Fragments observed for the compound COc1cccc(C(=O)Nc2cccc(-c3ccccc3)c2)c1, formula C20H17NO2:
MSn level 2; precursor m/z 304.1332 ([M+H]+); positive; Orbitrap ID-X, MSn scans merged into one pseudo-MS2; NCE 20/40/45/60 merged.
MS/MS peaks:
intense [above 30% of base peak]: 77.038	92.026	95.049	125.059	135.044	304.133 | moderate [5-30%]: 51.023	63.023	64.031	65.038	79.054	107.049	109.065	110.036	115.054	141.070	152.062	153.070	196.076
